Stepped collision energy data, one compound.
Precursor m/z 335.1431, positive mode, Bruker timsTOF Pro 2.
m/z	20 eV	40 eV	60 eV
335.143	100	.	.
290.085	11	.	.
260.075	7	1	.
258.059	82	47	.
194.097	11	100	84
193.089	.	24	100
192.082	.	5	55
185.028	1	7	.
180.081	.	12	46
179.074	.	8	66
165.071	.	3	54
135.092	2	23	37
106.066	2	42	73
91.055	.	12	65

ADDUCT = [M+H]+
FRAGMENTS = 290.085 C15H16NO3S+; 258.059 C14H12NO2S+; 135.092 C8H11N2+; 106.066 C7H8N+; 91.055 C7H7+
FORMULA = C17H22N2O3S
SMILES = COCc1ccccc1S(=O)(=O)Nc1ccccc1CN(C)C
